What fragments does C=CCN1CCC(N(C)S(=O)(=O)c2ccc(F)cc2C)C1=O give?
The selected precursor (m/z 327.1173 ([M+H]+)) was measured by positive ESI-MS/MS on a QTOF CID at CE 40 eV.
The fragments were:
(68.050;2) C4H6N+; (70.066;7) C4H8N+; (83.030;7); (96.081;7) C6H10N+; (109.045;100) C7H6F+; (124.076;23) C7H10NO+; (125.040;2); (125.084;37) C7H11NO+; (137.051;3); (153.103;6); (173.007;5) C7H6FO2S+; (189.070;2)
